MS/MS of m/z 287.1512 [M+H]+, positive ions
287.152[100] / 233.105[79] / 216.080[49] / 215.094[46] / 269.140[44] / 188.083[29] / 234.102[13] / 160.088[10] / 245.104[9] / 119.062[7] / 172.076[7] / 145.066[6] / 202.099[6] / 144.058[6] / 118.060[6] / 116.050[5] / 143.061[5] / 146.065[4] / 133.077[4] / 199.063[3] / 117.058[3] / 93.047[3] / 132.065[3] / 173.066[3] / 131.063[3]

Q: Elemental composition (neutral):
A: C15H18N4O2
Q: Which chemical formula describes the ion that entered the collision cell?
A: C15H19N4O2+
Q: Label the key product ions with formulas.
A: 269.140 C15H17N4O+; 233.105 C11H13N4O2+; 216.080 C11H10N3O2+; 215.094 C11H11N4O+; 188.083 C10H10N3O+
Q: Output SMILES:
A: N(CC1CC1)C(=O)c1cc(C2CC2)nc2c1c(=O)[nH]n2C
Q: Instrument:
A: Bruker timsTOF Pro 2
Q: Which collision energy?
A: 20/40/60 eV combined
Q: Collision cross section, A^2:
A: 170.9
